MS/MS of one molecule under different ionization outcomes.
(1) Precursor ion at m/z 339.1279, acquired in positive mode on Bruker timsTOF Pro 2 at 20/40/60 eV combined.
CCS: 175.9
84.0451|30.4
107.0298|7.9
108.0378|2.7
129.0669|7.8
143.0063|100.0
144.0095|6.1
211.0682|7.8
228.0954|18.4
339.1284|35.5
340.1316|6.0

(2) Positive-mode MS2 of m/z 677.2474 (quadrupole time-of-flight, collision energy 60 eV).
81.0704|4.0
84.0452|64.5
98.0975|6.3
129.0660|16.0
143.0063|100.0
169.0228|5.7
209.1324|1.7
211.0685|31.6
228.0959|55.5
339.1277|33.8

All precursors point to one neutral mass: 338.1206 from 339.1279 as [M+H]+; 338.1201 from 677.2474 as [2M+H]+.
1. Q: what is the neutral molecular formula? C17H20ClFN2O2
2. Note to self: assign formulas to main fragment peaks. from the [M+H]+ precursor, 228.0954 C12H16ClFN+, 211.0682 C12H13ClF+, 143.0063 C7H5ClF+, 107.0298 C7H4F+, 84.0451 C4H6NO+
3. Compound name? (2R)-N-{[1-(2-chloro-4-fluorophenyl)cyclopentyl]methyl}-5-oxopyrrolidine-2-carboxamide
4. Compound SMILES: O=C1CCC(C(=O)NCC2(c3ccc(F)cc3Cl)CCCC2)N1
